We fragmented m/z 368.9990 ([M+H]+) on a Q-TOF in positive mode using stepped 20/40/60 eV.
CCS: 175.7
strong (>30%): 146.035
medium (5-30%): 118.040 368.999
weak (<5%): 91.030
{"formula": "C16H9BrN4O2", "smiles": "O=C(Oc1cnc2c(Br)cccc2c1)c1cnn2cccnc12"}
